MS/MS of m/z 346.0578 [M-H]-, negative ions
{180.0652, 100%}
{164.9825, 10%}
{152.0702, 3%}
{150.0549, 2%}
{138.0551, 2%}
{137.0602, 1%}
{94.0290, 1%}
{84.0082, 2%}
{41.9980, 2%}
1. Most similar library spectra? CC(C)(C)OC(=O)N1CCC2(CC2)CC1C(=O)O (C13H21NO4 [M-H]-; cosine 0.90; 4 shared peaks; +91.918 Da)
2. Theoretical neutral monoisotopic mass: 347.0650
3. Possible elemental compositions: C17H17NO3S2 (+0.3 ppm), C10H14F4N3O4P (-2.1 ppm), C17H12ClF2N3O (+4.0 ppm), C10H20ClFN3O3PS (+4.4 ppm), C10H14FN7O2S2 (+4.7 ppm); 49 CHNOPSFCl formulas within 5 ppm
4. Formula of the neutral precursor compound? C17H17NO3S2
5. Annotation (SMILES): OC(CNC(=O)c1cc(C)oc1C)c1ccc(-c2cccs2)s1
6. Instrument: Orbitrap ID-X
7. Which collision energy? 20% (normalized)
